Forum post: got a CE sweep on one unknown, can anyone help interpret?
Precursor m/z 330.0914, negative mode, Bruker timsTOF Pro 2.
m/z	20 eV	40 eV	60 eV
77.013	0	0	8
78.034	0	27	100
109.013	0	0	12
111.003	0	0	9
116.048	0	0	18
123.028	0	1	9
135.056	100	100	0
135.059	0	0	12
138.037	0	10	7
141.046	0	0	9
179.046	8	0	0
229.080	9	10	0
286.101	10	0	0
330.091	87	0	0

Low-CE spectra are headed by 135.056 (C7H7N2O-); high-CE spectra are headed by 78.034 (C5H4N-).
Adduct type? [M-H]-
Fragment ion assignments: 286.101 C15H16N3OS-, 135.056 C7H7N2O-, 109.013 C6H5S-, 78.034 C5H4N-
Q: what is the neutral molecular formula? C16H17N3O3S
SMILES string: Cc1nc2c(s1)C(N(C)C(=O)c1cccc(C(=O)O)n1)CCC2
